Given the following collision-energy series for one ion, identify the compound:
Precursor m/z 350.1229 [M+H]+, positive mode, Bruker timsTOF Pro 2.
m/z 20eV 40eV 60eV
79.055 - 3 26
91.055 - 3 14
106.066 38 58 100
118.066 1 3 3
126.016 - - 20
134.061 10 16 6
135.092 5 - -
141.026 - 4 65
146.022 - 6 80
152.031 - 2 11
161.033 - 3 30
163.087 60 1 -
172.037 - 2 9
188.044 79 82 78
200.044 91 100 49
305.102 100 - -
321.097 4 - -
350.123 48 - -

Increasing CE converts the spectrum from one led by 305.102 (C15H12F3N4+) to one led by 106.066 (C7H8N+).
Q: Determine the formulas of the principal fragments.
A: 305.102 C15H12F3N4+, 200.044 C8H5F3N3+, 188.044 C7H5F3N3+, 163.087 C9H11N2O+, 134.061 C8H8NO+, 106.066 C7H8N+, 91.055 C7H7+
Q: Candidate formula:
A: C16H14F3N5O
Q: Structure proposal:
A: NC(=O)C(NCc1nnc2ccc(C(F)(F)F)cn12)c1ccccc1
